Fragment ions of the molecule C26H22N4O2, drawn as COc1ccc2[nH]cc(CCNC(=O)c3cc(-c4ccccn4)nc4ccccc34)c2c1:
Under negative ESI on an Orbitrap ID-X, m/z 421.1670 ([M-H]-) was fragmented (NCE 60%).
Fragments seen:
# +++ [> 30 %]
41.998
# ++ [5–30 %]
144.045	145.053	205.076	223.087
